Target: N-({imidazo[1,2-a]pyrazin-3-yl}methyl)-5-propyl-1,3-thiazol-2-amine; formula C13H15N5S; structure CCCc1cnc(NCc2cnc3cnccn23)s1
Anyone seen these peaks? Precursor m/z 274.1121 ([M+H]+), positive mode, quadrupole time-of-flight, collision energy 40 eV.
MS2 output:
major, >30%: [132.0562 [C7H6N3+]]
moderate, 5-30%: [120.0563 [C6H6N3+]	155.0644 [C7H11N2S+]	179.0646]
minor, <5%: [79.0297	150.0257]
